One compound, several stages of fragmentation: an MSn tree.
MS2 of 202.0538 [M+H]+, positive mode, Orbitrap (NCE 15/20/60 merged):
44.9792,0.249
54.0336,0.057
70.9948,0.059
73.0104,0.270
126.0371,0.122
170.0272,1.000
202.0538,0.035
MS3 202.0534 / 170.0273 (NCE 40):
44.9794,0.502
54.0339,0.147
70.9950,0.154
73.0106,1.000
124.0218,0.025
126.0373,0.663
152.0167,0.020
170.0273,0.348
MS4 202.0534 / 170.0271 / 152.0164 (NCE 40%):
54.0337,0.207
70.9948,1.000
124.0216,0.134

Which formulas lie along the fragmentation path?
C8H12NO3S+, minus CH4O gives C7H8NO2S+, minus H2O gives C7H6NOS+
formula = C8H11NO3S
smiles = COC(C)c1nc(C)c(C(=O)O)s1
